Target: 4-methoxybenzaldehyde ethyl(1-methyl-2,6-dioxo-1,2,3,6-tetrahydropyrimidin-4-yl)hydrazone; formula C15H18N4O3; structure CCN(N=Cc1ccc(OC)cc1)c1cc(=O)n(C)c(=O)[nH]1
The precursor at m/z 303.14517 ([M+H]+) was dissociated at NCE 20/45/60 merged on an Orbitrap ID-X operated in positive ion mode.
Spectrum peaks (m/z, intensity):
68.01269 ... 7
95.04871 ... 5 <C6H7O+>
96.04392 ... 5
121.06434 ... 3
134.05958 ... 17 <C8H8NO+>
135.05491 ... 2
135.06746 ... 7
136.07527 ... 3 <C8H10NO+>
154.06057 ... 71 <C6H8N3O2+>
168.07640 ... 5 <C7H10N3O2+>
170.09209 ... 12 <C7H12N3O2+>
303.14541 ... 100 <C15H19N4O3+>
